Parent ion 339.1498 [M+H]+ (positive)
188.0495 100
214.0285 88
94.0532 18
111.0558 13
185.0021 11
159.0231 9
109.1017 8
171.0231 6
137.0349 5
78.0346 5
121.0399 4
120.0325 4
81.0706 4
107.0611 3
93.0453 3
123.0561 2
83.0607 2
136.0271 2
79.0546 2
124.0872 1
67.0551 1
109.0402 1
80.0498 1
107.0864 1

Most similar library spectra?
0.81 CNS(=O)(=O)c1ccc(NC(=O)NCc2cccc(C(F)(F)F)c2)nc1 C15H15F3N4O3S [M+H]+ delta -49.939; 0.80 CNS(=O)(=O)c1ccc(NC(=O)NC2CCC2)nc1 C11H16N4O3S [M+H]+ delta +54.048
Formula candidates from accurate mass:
C15H22N4O3S (+3.7 ppm), C10H20F2N8OS (-7.0 ppm), C12H18N8O4 (-7.6 ppm), C14H26O7S (+7.7 ppm); 51 CHNOPSFCl formulas within 10 ppm
Predicted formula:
C15H22N4O3S
Compound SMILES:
CNS(=O)(=O)c1ccc(NC(=O)NCC2(C3CC3)CCC2)nc1
Which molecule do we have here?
3-[(1-cyclopropylcyclobutyl)methyl]-1-[5-(methylsulfamoyl)pyridin-2-yl]urea
Instrument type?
Bruker timsTOF Pro 2
Which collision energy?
40 eV
CCS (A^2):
187.8
